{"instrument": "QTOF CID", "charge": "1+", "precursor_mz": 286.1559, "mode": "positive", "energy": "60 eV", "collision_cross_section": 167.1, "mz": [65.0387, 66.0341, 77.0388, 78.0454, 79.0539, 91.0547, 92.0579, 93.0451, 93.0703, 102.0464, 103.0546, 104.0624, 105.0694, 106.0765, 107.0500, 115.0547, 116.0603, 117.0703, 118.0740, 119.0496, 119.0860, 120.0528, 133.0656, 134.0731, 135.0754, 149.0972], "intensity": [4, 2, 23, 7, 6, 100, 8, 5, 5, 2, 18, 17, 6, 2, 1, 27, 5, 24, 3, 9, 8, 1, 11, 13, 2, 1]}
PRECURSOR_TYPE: [M+H]+
Which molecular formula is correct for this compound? C16H19N3O2
Enter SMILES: COc1ccc(C)cc1CCNC(=O)c1cnc(C)cn1
